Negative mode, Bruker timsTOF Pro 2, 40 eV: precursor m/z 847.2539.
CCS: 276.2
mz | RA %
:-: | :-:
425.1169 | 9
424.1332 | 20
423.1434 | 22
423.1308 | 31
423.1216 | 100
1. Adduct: [2M-H]-
2. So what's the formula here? C22H21ClN4O3
